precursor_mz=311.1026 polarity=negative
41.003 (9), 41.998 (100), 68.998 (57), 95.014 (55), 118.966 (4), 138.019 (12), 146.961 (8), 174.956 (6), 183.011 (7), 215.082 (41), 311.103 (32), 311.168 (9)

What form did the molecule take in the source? [M-H]-
Monoisotopic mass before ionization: 312.1110
Anyone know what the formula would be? C17H16N2O4
Peak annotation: 215.082 C12H11N2O2-, 138.019 C6H4NO3-, 95.014 C5H3O2-, 41.998 CNO-, 41.003 C2HO-
Structurally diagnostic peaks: 41.998 = cyanate
What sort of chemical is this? Indoles
Structural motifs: amide, methoxy, benzene ring, indole
What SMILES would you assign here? COc1ccc2[nH]cc(CCNC(=O)c3cc(=O)cco3)c2c1
State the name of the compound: Piromelatine
Which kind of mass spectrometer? Orbitrap ID-X, MSn scans merged into one pseudo-MS2
CE: NCE 20/30/40/60 merged
